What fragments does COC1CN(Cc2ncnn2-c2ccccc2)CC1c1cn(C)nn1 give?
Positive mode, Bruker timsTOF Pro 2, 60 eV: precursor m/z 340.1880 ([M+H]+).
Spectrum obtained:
- tall [>30%]: 135.0924
- medium [5-30%]: 137.0713 [C7H9N2O+] / 126.0916 / 111.0684 [C4H7N4+] / 109.0762 / 107.0629 / 94.0653 [C6H8N+]
CCS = 181.2
